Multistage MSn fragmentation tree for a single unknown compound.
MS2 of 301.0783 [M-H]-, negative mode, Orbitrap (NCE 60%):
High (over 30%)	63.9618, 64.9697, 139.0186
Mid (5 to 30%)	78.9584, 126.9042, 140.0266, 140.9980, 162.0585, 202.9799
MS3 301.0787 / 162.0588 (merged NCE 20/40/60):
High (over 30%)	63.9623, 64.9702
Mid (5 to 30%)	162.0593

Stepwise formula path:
C13H18ClN2O2S-, minus C7H6ClN gives C6H12NO2S-
- Based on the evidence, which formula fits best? C13H19ClN2O2S
- Identify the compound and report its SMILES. Cc1ccc(Cl)cc1NS(=O)(=O)N1CCCCCC1
